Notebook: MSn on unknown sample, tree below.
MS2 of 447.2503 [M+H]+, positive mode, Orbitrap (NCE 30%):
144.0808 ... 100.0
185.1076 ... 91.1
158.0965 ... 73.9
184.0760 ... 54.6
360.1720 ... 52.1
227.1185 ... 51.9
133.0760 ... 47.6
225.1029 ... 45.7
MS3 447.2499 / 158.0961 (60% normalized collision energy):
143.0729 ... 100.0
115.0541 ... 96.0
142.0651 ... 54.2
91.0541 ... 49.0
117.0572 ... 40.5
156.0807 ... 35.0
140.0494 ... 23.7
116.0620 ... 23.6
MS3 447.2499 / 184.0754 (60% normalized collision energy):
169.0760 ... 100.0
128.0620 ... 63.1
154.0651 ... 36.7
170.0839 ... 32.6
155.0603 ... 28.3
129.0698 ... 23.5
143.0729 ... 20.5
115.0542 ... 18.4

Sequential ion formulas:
C25H31N6O2+, minus C14H19N5O2 gives C11H12N+
1. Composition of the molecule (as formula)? C25H30N6O2
2. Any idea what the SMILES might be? Cc1cc(C(=O)NC(C)C)ccc1NC(=O)c1nnn(-c2cccc3c2CCN(C)C3)c1C
